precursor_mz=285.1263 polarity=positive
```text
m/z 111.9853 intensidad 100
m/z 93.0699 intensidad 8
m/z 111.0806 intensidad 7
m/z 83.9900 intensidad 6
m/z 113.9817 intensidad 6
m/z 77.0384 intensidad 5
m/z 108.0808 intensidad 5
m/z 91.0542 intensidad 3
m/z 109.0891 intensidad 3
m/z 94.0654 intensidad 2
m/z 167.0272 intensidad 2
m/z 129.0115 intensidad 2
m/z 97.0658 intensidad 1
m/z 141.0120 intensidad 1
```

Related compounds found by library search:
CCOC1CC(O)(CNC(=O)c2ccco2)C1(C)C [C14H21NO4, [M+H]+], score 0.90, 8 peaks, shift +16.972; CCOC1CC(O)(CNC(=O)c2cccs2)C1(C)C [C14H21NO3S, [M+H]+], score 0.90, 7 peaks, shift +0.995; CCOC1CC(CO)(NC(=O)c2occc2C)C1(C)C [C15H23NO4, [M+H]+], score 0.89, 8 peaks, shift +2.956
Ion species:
[M+H]+
Candidate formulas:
C13H20N2O3S (-1.5 ppm), C8H15F3N6O2 (-6.5 ppm), C9H16N8OS (+7.9 ppm); 30 CHNOPSFCl formulas within 10 ppm
Formula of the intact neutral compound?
C13H20N2O3S
Common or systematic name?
N-[(3-ethoxy-1-hydroxy-2,2-dimethylcyclobutyl)methyl]-1,3-thiazole-4-carboxamide
Annotation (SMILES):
CCOC1CC(O)(CNC(=O)c2cscn2)C1(C)C
Instrument:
Bruker timsTOF Pro 2
CE:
40 eV
CCS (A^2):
162.2
